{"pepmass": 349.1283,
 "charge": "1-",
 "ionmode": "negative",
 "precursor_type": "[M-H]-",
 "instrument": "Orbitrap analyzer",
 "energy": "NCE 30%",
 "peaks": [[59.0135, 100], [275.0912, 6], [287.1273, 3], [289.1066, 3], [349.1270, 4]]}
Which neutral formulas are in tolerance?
C13H22F4O6 (+0.9 ppm), C18H22O7 (-2.8 ppm), C20H16F2N4 (+3.6 ppm), C16H21F3O5 (+4.2 ppm); 40 CHNOPSFCl formulas within 5 ppm
Formula:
C18H22O7
IHD?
8
To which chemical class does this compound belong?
Organoheterocyclic compounds > Benzopyrans > 1-benzopyrans
Enter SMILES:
c1(=O)cc(CC(O)CCCCC(=O)O)oc2cc(OC)cc(OC)c12
